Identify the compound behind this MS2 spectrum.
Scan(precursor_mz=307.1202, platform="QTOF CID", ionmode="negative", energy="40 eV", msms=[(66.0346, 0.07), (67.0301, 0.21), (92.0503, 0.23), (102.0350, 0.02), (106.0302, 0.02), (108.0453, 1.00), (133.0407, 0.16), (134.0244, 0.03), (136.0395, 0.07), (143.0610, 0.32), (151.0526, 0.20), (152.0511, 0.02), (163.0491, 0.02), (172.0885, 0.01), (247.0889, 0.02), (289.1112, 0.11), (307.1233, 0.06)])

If [M-H]- is correct, the neutral compound is 307.1202 + 1.0073 = 308.1275 Da.
A 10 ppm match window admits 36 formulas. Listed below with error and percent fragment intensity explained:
C8H18FN8O2P +0.1 ppm, 99%
C17H16N4O2 +0.5 ppm, 99%
C14H17FN4O3 -3.2 ppm, 99%
C15H21N2O3P -4.9 ppm, 99%
C16H21ClN2O2 -5.4 ppm, 97%
Rather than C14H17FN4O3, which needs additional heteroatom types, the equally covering C17H16N4O2 is selected (+0.5 ppm, RDBE 12).
Assigned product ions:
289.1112 C17H13N4O-, loss of water (H2O)
151.0526 C7H7N2O2-, loss of C10H8N2
143.0610 C9H7N2-, loss of C8H8N2O2
133.0407 C7H5N2O-, loss of C10H10N2O
108.0453 C6H6NO-, loss of C11H9N3O
92.0503 C6H6N-, loss of C11H9N3O2
67.0301 C3H3N2-, loss of C14H12N2O2
Substructures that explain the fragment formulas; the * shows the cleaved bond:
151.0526 *NC(=O)c1ccc(C)[nH]c1=O
143.0610 *c1ccccc1-n1ccnc1
108.0453 *c1ccc(C)[nH]c1=O
67.0301 *n1ccnc1
Confirmed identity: N-{[2-(1H-imidazol-1-yl)phenyl]methyl}-6-methyl-2-oxo-1,2-dihydropyridine-3-carboxamide, C17H16N4O2, Cc1ccc(C(=O)NCc2ccccc2-n2ccnc2)c(=O)[nH]1
